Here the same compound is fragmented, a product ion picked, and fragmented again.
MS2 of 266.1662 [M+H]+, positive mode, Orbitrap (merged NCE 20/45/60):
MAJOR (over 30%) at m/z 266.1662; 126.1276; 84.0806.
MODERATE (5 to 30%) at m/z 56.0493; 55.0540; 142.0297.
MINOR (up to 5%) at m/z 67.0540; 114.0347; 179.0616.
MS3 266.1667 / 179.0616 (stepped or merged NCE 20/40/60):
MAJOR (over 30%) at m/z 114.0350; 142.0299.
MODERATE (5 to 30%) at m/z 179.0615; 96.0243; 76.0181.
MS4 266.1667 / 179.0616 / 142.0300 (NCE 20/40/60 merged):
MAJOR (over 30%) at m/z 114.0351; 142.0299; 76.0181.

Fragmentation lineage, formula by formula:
C14H21FN3O+, minus C5H13N gives C9H8FN2O+
{"formula": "C14H20FN3O", "smiles": "CC(C)N1CCC(NC(=O)c2ccc(F)cn2)CC1"}
